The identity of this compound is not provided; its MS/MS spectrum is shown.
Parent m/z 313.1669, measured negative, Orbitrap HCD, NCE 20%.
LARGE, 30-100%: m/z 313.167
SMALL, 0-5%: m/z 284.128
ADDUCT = [M-H]-
NEUTRAL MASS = 314.1743
PRECURSOR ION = C17H21N4O2-
FORMULA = C17H22N4O2
GROUPS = benzene ring
SMILES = CCOc1ccc(Cc2n[nH]c(NC3CCCC3)nc2=O)cc1
